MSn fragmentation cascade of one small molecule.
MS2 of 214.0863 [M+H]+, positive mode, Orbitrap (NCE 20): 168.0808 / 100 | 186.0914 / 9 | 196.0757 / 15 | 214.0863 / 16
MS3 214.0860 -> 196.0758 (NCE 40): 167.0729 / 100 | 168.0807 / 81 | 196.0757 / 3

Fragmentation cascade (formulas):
C13H12NO2+ -(H2O)-> C13H10NO+
{"formula": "C13H11NO2", "smiles": "O=C(O)c1nc2ccccc2cc1C1CC1"}
